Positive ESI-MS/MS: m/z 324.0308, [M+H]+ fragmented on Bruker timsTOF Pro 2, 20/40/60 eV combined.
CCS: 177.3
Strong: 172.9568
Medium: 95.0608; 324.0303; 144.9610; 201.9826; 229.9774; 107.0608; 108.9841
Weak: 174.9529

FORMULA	C14H11Cl2N3O2
SMILES	O=C(CNC(=O)c1ccc(Cl)cc1Cl)Nc1cccnc1
NAME	2-[(2,4-dichlorophenyl)formamido]-N-(pyridin-3-yl)acetamide
